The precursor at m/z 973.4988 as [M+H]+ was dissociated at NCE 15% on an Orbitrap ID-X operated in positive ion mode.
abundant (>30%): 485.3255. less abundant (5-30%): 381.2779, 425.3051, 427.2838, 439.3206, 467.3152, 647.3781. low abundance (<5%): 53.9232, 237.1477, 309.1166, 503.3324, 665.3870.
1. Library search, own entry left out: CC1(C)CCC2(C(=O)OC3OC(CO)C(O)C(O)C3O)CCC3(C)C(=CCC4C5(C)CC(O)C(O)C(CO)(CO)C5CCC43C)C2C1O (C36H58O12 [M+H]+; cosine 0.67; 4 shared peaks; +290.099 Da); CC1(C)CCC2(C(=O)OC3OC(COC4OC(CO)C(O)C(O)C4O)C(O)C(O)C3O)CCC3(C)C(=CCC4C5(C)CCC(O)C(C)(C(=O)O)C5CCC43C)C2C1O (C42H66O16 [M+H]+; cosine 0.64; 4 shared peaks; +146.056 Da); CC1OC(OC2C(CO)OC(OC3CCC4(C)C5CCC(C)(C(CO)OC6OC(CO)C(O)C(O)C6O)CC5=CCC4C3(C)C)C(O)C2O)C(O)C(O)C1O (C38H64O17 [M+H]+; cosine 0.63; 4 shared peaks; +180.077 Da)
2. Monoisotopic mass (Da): 972.4930
3. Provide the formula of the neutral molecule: C48H76O20
4. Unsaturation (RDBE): 11
5. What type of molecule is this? Steroids and steroid derivatives
6. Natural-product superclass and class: Terpenoids; Triterpenoids; Lupane triterpenoids
7. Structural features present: carboxylic acid, ester, alcohol, glycoside, steroid-type tetracycle
8. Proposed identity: Isochiisanoside
9. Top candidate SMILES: C=C(C)C1CCC2(C(=O)OC3OC(COC4OC(CO)C(OC5OC(C)C(O)C(O)C5O)C(O)C4O)C(O)C(O)C3O)CCC3(C)C(CC(O)C4C5(C)C(CC(=O)O)OC(C)(C)C5CCC43C)C12
